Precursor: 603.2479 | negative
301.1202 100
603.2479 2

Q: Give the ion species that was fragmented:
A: [2M-H]-
Q: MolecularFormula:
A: C16H18N2O4
Q: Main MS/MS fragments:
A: 301.1202 C16H17N2O4-
Q: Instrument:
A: Bruker timsTOF Pro 2
Q: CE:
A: 20 eV
Q: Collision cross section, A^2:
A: 238.8
